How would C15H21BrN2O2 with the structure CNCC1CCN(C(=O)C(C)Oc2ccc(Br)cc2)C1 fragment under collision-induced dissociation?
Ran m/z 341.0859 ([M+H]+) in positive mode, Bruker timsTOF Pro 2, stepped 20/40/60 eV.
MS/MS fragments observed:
major [over 30%]: [341.0861]
moderate [5 to 30%]: [82.0657 / 83.0733 / 84.0811 / 120.0579 / 126.0921 / 127.0993 / 139.0998 / 154.9498 / 198.9757 / 323.0757]
minor [up to 5%]: [91.0548 / 96.0814 / 115.1237 / 170.1417 / 170.9805]
